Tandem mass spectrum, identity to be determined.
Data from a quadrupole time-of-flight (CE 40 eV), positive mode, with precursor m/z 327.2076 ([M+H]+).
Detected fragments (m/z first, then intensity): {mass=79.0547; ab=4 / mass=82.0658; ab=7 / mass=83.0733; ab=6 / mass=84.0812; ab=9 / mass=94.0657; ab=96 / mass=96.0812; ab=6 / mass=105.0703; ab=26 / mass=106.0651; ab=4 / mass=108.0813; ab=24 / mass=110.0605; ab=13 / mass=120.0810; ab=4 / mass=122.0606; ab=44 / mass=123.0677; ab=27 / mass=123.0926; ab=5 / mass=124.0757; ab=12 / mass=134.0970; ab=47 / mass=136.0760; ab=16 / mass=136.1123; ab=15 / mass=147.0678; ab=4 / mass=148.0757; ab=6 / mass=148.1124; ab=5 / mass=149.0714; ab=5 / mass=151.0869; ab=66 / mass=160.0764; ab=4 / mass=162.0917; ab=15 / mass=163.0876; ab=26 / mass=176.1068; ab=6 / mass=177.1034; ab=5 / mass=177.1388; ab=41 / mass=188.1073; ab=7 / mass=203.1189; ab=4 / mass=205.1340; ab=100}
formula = C20H26N2O2
smiles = Cn1ccc(CN2CCC(OCCc3ccccc3)CC2)cc1=O
name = 1-methyl-4-{[4-(2-phenylethoxy)piperidin-1-yl]methyl}-1,2-dihydropyridin-2-one
